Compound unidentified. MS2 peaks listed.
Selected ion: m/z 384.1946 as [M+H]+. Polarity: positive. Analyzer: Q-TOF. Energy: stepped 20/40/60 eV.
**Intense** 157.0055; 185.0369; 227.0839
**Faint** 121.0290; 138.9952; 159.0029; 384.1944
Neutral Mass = 383.1863
Precursor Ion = C20H31ClNO4+
Fragments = 227.0839 C12H16ClO2+; 185.0369 C9H10ClO2+
Formula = C20H30ClNO4
Rdbe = 6
Groups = tertiary amine; benzene ring; morpholine; aryl chloride
Name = 4-[(3-chloro-5-ethoxy-4-propoxyphenyl)methyl]-1,9-dioxa-4-azaspiro[5.5]undecane
Smiles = CCCOc1c(Cl)cc(CN2CCOC3(CCOCC3)C2)cc1OCC
